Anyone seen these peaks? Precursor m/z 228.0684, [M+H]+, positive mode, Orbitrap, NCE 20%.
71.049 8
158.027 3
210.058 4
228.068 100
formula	C10H13NO3S
smiles	Cc1nc(C2CCCOC2)sc1C(=O)O
